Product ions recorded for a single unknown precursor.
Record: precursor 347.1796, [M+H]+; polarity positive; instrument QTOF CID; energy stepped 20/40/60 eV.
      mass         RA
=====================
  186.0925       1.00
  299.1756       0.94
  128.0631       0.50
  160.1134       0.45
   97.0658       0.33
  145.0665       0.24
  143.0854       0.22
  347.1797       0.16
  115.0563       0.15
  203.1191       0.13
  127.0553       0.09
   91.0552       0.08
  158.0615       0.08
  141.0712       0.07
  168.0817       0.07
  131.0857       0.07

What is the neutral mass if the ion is [M+H]+? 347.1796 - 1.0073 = 346.1723 Da.
How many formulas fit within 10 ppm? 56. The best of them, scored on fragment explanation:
C19H26N2O2S +2.4 ppm, 100%
C16H24F2N2O4 +5.5 ppm, 95%
C10H23N10O2P -5.7 ppm, 96%
C12H23FN8OS +6.8 ppm, 100%
Coverage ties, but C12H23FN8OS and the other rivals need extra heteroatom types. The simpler C19H26N2O2S is right (+2.4 ppm; RDBE 8).
Main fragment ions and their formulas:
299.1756 C18H23N2O2+, loss of methanethiol (CH4S)
203.1191 C12H15N2O+, loss of C7H12OS
186.0925 C12H12NO+, loss of C7H15NOS
160.1134 C11H14N+, loss of C8H13NO2S
143.0854 C11H11+, loss of C8H16N2O2S
128.0631 C10H8+, loss of C9H19N2O2S
127.0553 C10H7+, loss of C9H20N2O2S
115.0563 C6H11S+, loss of C13H16N2O2
97.0658 C6H9O+, loss of C13H18N2OS
These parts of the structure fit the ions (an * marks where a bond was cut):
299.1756 *C1(CNC(=O)N2CCC=C(c3ccccc3)C2)CCOCC1
203.1191 *NC(=O)N1CCC=C(c2ccccc2)C1
186.0925 *C(=O)N1CCC=C(c2ccccc2)C1
160.1134 *N1CCC=C(c2ccccc2)C1
The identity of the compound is CSC1(CNC(=O)N2CCC=C(c3ccccc3)C2)CCOCC1, formula C19H26N2O2S.
